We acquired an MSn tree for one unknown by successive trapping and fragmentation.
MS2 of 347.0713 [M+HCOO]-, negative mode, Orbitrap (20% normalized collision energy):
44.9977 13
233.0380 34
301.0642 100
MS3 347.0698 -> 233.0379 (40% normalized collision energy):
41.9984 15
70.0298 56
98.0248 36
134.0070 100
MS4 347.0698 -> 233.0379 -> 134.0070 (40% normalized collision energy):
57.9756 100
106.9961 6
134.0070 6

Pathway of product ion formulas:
C16H15N2O5S- -(C5H6O3)-> C11H9N2O2S- -(C4H5NO2)-> C7H4NS-
FORMULA: C15H14N2O3S
SMILES: CC(O)(CNC(=O)c1ccc2ncsc2c1)c1ccco1
